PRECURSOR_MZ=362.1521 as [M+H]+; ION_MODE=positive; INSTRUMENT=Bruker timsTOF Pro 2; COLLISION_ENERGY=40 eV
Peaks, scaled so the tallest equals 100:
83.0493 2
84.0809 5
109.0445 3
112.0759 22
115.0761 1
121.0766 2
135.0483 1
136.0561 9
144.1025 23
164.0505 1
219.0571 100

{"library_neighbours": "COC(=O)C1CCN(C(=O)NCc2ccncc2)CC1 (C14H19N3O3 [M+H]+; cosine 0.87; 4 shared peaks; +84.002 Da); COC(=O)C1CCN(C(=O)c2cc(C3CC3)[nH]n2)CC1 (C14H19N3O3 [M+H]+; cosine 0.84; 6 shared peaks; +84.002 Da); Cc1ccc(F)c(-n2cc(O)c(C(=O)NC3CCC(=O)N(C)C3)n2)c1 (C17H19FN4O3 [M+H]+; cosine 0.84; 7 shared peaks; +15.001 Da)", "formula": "C18H20FN3O4", "fragments": "219.0571 C11H8FN2O2+, 144.1025 C7H14NO2+, 112.0759 C6H10NO+", "diagnostic_ions": "109.0445 = fluorobenzyl", "smiles": "C(=O)(OC)C1CN(C(=O)c2nn(-c3ccc(F)cc3C)cc2O)CC1C"}
